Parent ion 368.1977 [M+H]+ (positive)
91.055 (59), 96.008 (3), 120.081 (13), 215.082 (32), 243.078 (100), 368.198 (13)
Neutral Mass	367.1896
Candidate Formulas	C21H25N3O3 (+2.3 ppm), C19H27F2N3S (+2.9 ppm), C11H23F2N9O3 (+3.4 ppm), C9H25F4N9S (+3.9 ppm), C18H29N3O3S (-6.9 ppm); 46 CHNOPSFCl formulas within 10 ppm
Formula	C21H25N3O3
Fragments	243.078 C13H11N2O3+; 215.082 C12H11N2O2+; 120.081 C8H10N+; 96.008 C4H2NO2+; 91.055 C7H7+
Diagnostic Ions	91.055 = benzyl/tropylium
Rdbe	11
Smiles	CC1(C)CN(C(=O)Cn2c(=O)ccn(Cc3ccccc3)c2=O)C1C1CC1
Instrument	Bruker timsTOF Pro 2
Collision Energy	20/40/60 eV combined
Ccs	188.5
